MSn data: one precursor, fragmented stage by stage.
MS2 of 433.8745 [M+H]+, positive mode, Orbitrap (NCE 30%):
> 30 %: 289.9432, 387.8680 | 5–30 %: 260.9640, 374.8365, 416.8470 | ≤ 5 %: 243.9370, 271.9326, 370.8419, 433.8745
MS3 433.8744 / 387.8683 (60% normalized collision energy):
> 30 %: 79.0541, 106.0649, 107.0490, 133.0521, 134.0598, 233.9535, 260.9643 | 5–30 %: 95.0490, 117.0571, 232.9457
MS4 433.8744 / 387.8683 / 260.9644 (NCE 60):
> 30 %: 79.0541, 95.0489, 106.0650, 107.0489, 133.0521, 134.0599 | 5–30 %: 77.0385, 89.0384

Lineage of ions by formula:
C9H10I2NO3+, minus CH2O2 gives C8H8I2NO+, minus I gives C8H8INO+
1. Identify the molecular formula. C9H9I2NO3
2. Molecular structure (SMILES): NC(Cc1cc(I)c(O)c(I)c1)C(=O)O
3. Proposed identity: 3,5-Diiodo-L-tyrosine
